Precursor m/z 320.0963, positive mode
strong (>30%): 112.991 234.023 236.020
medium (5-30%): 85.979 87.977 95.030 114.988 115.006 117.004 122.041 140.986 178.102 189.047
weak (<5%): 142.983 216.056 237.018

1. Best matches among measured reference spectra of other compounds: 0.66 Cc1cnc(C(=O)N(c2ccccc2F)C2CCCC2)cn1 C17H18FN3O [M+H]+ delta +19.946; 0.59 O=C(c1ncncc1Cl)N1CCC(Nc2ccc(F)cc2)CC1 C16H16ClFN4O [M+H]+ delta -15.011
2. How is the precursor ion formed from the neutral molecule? [M+H]+
3. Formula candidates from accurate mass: C16H15ClFN3O (+0.8 ppm), C8H13F4N5O4 (-4.2 ppm), C10H17ClF3N3O3 (-6.4 ppm); 56 CHNOPSFCl formulas within 10 ppm
4. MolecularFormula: C16H15ClFN3O
5. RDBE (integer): 10
6. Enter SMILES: O=C(c1ncncc1Cl)N(c1ccc(F)cc1)C1CCCC1
7. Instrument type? Bruker timsTOF Pro 2
8. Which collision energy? 40 eV
9. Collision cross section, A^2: 167.0
